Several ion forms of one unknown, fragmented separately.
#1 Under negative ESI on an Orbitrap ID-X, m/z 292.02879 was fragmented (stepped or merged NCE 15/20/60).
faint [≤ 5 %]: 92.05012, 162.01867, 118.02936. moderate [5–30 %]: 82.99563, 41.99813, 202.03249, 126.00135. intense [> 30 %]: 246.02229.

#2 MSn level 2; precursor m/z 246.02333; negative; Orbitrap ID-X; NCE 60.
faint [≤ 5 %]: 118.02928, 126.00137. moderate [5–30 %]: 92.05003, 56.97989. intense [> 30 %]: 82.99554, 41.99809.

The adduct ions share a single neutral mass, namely 247.0306 from 292.02879 as [M+HCOO]-; 247.0306 from 246.02333 as [M-H]-.
Formula: C12H9NO3S
Fragments: from the [M+HCOO]- precursor, 246.02229 C12H8NO3S-, 202.03249 C11H8NOS-, 126.00135 C5H4NOS-, 82.99563 C4H3S-, 41.99813 CNO-
Smiles: O=C(O)c1cccc(NC(=O)c2cccs2)c1
